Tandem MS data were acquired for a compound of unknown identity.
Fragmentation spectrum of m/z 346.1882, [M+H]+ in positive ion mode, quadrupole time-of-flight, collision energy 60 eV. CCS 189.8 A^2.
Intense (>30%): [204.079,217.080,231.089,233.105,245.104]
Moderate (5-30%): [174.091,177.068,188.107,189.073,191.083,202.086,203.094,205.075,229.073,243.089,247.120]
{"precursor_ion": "C17H24N5O3+", "formula": "C17H23N5O3", "smiles": "COc1cc2nc(N3CCN(C(C)C)C(=O)C3)nc(N)c2cc1OC", "name": "4-(4-amino-6,7-dimethoxyquinazolin-2-yl)-1-(propan-2-yl)piperazin-2-one"}
